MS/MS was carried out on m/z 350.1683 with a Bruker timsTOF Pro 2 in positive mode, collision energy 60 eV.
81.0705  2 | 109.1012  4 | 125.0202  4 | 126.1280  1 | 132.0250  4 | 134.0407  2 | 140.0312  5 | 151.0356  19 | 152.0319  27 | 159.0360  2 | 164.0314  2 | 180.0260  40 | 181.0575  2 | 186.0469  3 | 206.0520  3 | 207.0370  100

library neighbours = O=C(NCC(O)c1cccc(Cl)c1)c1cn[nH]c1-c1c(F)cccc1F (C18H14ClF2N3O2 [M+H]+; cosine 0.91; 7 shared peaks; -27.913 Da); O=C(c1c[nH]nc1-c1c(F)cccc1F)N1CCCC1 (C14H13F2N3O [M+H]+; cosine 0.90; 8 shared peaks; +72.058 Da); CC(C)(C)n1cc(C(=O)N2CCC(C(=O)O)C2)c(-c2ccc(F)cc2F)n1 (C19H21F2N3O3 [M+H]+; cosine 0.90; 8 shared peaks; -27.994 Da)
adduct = [M+H]+
formula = C18H21F2N3O2
fragments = 207.0370 C10H5F2N2O+, 206.0520 C10H6F2N3+, 109.1012 C8H13+
groups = amide, benzene ring, pyrazole, aryl fluoride
smiles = CC1(C)CC(NC(=O)c2c[nH]nc2-c2c(F)cccc2F)C(C)(C)O1
